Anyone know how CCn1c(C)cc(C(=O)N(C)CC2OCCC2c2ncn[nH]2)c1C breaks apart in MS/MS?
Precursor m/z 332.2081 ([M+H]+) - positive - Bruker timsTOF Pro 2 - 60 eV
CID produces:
79.0548	3	C6H7+
94.0656	10	C6H8N+
107.0736	6	C7H9N+
120.0447	2	C7H6NO+
122.0603	55	C7H8NO+
122.0968	2	C8H12N+
150.0916	100	C9H12NO+
